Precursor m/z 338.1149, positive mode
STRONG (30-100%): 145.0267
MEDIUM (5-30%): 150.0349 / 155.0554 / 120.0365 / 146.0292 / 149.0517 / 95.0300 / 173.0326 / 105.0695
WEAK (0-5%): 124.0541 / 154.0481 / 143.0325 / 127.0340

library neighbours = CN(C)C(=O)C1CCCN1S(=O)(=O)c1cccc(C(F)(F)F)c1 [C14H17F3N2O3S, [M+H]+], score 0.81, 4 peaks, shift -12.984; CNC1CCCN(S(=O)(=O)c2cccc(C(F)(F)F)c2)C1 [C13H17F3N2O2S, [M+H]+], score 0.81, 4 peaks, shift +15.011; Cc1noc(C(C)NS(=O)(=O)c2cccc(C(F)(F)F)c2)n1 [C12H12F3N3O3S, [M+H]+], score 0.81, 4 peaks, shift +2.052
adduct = [M+NH4]+
candidate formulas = C13H15F3N2O2S (+1.4 ppm), C9H19Cl2FN4O3 (-2.3 ppm), C10H14ClF5N4 (-5.1 ppm); 81 CHNOPSFCl formulas within 10 ppm
formula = C13H15F3N2O2S
precursor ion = C13H19F3N3O2S+
groups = nitrile, sulfonamide, benzene ring, trifluoromethyl
smiles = CC(C)N(CCC#N)S(=O)(=O)c1ccc(C(F)(F)F)cc1
instrument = Bruker timsTOF Pro 2
collision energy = 60 eV
ccs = 174.6
